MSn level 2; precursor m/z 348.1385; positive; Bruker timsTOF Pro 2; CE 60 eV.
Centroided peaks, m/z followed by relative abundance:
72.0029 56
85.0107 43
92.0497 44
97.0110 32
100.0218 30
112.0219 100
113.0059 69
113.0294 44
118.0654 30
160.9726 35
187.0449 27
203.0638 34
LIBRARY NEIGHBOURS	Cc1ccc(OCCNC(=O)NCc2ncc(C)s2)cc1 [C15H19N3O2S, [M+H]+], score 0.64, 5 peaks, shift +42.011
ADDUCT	[M+H]+
NEUTRAL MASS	347.1304
CANDIDATE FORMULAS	C17H21N3O3S (+2.5 ppm), C13H21N3O8 (-4.7 ppm), C10H24ClFN5O3P (+6.6 ppm); 73 CHNOPSFCl formulas within 10 ppm
FORMULA	C17H21N3O3S
FRAGMENTS	203.0638 C11H11N2S+, 113.0294 C5H7NS+, 112.0219 C5H6NS+, 97.0110 C5H5S+, 92.0497 C6H6N+
SMILES	COC1CN(C(=O)c2cccc(NCc3nc(C)cs3)c2)CCO1
NAME	3-(2-methoxymorpholine-4-carbonyl)-N-[(4-methyl-1,3-thiazol-2-yl)methyl]aniline
